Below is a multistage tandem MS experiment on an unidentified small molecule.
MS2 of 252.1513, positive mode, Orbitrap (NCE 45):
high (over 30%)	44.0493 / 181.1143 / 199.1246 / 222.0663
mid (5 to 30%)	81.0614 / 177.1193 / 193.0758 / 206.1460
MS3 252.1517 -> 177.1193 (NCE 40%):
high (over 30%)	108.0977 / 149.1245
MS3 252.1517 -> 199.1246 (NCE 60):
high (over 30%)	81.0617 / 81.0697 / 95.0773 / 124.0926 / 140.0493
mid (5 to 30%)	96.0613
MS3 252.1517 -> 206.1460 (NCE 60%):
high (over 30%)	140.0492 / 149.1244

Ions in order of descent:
C11H19BN3O3+ -(C2H5NO2)-> C9H14BN2O+
C11H19BN3O3+ -(C3H3N)-> C8H16BN2O3+
C11H19BN3O3+ -(CH2O2)-> C10H17BN3O+
Question: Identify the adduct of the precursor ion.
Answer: [M+H-2H2O]+
Question: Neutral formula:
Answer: C11H22BN3O5
Question: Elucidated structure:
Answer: CC(N)C(=O)N1CC(CCCB(O)O)C(N)(C(=O)O)C1
Question: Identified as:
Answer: Numidargistat
